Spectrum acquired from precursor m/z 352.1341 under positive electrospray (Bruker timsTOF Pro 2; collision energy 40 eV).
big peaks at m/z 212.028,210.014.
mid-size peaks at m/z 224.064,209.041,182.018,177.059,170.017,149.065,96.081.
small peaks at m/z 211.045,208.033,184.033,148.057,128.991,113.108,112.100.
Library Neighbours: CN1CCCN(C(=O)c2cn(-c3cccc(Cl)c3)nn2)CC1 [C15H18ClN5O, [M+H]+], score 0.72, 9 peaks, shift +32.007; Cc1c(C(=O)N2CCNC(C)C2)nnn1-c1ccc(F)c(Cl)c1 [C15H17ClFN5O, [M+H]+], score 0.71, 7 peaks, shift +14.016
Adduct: [M+H]+
Formula: C16H19ClFN5O
Fragments: 128.991 C6H3ClF+, 113.108 C6H13N2+, 96.081 C6H10N+
Smiles: Cc1c(C(=O)N2CC(C)NC(C)C2)nnn1-c1ccc(F)c(Cl)c1
